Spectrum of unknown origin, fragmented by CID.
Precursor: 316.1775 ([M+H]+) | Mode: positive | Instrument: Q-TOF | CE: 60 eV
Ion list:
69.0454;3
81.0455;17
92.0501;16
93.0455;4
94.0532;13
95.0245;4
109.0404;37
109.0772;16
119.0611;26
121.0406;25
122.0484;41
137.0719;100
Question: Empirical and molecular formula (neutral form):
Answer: C16H21N5O2
Question: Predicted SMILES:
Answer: c1(C(C)C)[nH]ncc1C(=O)N1CCC(c2nc(C3CC3)no2)C1
